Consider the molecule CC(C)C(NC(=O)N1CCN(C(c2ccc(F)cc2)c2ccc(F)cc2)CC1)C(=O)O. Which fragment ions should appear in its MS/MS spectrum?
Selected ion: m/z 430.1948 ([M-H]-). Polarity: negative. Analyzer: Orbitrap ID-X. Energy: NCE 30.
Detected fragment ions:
S over 30%: 142.0498
M 5 to 30%: 41.9979 99.0443 179.0448
